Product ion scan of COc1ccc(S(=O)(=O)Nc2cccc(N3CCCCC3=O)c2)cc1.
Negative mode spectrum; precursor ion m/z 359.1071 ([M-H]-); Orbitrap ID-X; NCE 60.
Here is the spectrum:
- intense (over 30%): 157.0524 [C10H7NO-] / 181.0524 / 280.1205
- moderate (5 to 30%): 65.0139 / 108.0210 / 131.0369 [C8H5NO-] / 189.1023 [C11H13N2O-] / 279.1129
- faint (up to 5%): 91.0295 / 155.9878 [C6H4O3S-] / 182.0602 / 188.0945 / 195.0555 / 196.0631 / 199.0755 / 234.0789 / 240.1021 / 253.1096 / 262.1101 / 359.1060 [C18H19N2O4S-]
